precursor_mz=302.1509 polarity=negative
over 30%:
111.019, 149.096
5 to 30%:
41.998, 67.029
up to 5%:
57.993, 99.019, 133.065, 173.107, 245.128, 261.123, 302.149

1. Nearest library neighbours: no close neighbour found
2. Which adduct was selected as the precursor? [M-H]-
3. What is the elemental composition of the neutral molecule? C16H21N3O3
4. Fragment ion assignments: 41.998 CNO-
5. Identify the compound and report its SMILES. c1(OC(C)C(=O)Nc2nonc2C)ccc(C(C)(C)C)cc1
6. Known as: 2-(4-tert-butylphenoxy)-N-(4-methyl-1,2,5-oxadiazol-3-yl)propanamide
7. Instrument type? Orbitrap ID-X
8. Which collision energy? NCE 30%
